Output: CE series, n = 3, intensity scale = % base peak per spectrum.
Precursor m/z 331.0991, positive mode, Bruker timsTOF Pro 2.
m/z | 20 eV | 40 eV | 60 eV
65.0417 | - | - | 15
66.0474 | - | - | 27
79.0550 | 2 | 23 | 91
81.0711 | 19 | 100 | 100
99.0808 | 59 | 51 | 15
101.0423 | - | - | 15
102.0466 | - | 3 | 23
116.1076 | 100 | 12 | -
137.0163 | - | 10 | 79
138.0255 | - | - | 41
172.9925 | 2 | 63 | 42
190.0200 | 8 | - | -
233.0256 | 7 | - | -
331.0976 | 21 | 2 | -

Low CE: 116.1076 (C6H14NO+) most intense. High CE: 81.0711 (C6H9+) most intense.
1. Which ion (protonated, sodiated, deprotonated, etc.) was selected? [M+H]+
2. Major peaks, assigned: 172.9925 C8H7Cl2+, 137.0163 C8H6Cl+, 116.1076 C6H14NO+, 102.0466 C8H6+, 99.0808 C6H11O+, 81.0711 C6H9+, 79.0550 C6H7+, 66.0474 C5H6+
3. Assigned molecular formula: C15H20Cl2N2O2
4. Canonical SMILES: O=C(NCCc1cc(Cl)cc(Cl)c1)NC1CCCOCC1
